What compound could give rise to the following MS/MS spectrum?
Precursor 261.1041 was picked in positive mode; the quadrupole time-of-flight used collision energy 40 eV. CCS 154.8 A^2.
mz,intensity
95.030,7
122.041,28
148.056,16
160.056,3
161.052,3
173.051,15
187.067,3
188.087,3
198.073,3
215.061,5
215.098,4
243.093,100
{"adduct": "[M+H]+", "formula": "C14H13FN2O2", "groups": "carboxylic acid; benzene ring; pyrazole; aryl fluoride", "smiles": "O=C(O)c1nn(-c2ccccc2F)c2c1CCCC2"}
